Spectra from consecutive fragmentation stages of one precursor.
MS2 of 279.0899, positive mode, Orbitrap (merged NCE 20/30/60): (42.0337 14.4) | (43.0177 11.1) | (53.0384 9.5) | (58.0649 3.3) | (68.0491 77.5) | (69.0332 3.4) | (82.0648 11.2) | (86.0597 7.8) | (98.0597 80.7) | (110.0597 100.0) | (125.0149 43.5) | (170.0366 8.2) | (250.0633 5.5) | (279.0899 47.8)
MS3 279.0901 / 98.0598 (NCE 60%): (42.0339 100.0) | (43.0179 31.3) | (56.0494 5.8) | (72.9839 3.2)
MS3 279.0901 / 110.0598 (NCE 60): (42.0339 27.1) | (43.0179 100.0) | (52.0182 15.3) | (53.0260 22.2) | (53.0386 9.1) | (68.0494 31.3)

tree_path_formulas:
C14H16ClN2O2+, minus C9H8ClNO gives C5H8NO+
C14H16ClN2O2+, minus C8H8ClNO gives C6H8NO+
1. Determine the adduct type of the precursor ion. [M+H]+
2. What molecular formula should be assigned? C14H15ClN2O2
3. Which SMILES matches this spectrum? Cc1noc(C)c1CNC(=O)Cc1cccc(Cl)c1
